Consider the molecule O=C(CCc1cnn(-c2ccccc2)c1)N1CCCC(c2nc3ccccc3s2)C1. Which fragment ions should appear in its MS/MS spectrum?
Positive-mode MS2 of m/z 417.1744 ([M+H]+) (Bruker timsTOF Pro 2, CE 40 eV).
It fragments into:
mz_array: [70.0649, 84.0809, 136.0223, 150.0377, 157.0767, 162.0377, 176.0531, 187.0459, 190.0689, 192.0661, 199.0867, 202.0691, 204.0663, 219.0955, 221.0928, 417.1738]
intensity_array: [3, 9, 5, 6, 67, 11, 8, 4, 78, 6, 5, 80, 6, 100, 7, 9]
CCS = 186.9
